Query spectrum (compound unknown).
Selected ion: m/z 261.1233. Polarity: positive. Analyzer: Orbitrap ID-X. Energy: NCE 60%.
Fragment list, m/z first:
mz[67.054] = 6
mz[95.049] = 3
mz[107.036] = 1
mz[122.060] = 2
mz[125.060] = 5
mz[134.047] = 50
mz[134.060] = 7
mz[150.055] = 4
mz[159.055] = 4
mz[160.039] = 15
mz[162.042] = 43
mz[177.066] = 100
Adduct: [M+H]+
Neutral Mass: 260.1161
Precursor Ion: C14H17N2O3+
Fragments: 177.066 C9H9N2O2+, 162.042 C8H6N2O2+, 134.047 C7H6N2O+
Formula: C14H16N2O3
Rdbe: 8
Groups: alcohol; methoxy; benzene ring; pyrimidine
Smiles: O(C)c1ccc2c(=O)n(CC3(O)CCC3)cnc2c1
